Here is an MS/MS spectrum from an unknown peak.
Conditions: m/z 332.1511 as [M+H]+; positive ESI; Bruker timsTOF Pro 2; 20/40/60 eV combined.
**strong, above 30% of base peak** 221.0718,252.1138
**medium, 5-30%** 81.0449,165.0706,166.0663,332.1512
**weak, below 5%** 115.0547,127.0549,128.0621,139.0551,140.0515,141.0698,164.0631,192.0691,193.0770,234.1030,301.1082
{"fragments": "252.1138 C15H14N3O+, 221.0718 C14H9N2O+, 193.0770 C13H9N2+, 127.0549 C10H7+, 81.0449 C4H5N2+", "formula": "C19H17N5O", "groups": "amide, benzene ring, imidazole, pyrazole", "smiles": "CN(Cc1c[nH]cn1)C(=O)c1cc(-c2ccc3ccccc3c2)[nH]n1"}
